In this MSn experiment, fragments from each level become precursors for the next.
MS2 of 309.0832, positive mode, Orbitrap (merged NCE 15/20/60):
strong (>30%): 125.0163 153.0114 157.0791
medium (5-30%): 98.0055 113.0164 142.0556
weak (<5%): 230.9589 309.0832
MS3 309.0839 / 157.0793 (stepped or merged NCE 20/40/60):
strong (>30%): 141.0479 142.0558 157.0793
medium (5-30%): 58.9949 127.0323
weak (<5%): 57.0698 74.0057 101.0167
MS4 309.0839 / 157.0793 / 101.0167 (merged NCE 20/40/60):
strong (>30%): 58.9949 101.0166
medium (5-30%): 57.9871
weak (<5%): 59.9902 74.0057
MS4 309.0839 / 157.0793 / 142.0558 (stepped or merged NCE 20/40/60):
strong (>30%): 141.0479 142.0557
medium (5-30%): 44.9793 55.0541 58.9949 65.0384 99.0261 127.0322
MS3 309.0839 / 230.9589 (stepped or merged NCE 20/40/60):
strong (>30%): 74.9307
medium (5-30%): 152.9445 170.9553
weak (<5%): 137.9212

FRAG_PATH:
C13H17N4OS2+, minus C6H4N2OS gives C7H13N2S+, minus C4H8 gives C3H5N2S+
C13H17N4OS2+, minus C6H4N2OS gives C7H13N2S+, minus CH3 gives C6H10N2S+
ADDUCT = [M+H]+
FORMULA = C13H16N4OS2
SMILES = CC(C)(C)c1csc(NC(=O)CSc2ncccn2)n1
